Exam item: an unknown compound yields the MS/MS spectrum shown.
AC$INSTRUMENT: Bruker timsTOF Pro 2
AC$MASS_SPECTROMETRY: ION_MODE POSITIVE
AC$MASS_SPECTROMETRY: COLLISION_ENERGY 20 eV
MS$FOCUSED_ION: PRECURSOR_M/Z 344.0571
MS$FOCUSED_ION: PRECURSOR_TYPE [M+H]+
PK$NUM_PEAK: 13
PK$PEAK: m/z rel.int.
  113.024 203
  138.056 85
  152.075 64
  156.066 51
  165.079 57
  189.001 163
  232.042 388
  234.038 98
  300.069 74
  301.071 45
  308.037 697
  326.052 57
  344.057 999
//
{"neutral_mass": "343.0490", "fragments": "308.037 C14H12Cl2N3O+; 300.069 C13H16Cl2N3O+; 232.042 C9H12Cl2N3+; 189.001 C7H7Cl2N2+; 156.066 C7H10NO3+; 138.056 C7H8NO2+; 113.024 C5H5O3+", "formula": "C14H15Cl2N3O3", "rdbe": "8", "groups": "carboxylic acid, amide, aniline nitrogen, pyridine, piperazine, aryl chloride", "smiles": "O=C(O)C1(C(=O)N2CCN(c3ncc(Cl)cc3Cl)CC2)CC1", "name": "1-[4-(3,5-dichloropyridin-2-yl)piperazine-1-carbonyl]cyclopropane-1-carboxylic acid"}
